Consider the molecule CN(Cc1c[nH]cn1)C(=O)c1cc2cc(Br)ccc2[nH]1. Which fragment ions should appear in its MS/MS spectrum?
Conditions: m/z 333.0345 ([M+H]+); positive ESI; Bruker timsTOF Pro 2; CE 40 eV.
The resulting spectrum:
tall (> 30 %) | 81.045
medium (5–30 %) | 112.087 117.058 221.955 303.991
short (≤ 5 %) | 195.976 223.074 273.997 301.994
CCS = 175.8
